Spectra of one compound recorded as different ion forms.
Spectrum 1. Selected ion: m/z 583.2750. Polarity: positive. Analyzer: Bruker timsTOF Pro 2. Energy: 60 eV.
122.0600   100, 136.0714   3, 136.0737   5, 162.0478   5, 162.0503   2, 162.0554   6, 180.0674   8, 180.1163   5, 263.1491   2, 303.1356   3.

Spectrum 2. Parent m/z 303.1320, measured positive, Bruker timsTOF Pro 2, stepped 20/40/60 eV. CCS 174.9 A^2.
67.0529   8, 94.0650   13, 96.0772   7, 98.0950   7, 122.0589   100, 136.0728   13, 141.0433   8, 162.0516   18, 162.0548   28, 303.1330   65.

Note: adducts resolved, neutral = 280.1429 from 583.2750 as [2M+Na]+, 280.1428 from 303.1320 as [M+Na]+.
1. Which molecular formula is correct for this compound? C14H20N2O4
2. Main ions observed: from the [2M+Na]+ precursor, 180.0674 C9H10NO3+; 162.0554 C9H8NO2+; 136.0737 C6H11NNaO+; 122.0600 C7H8NO+
3. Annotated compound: 2-[1-(1,5-dimethyl-1H-pyrrol-2-yl)-N-(oxan-4-yl)formamido]acetic acid
4. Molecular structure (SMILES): O=C(c1ccc(C)n1C)N(CC(=O)O)C1CCOCC1
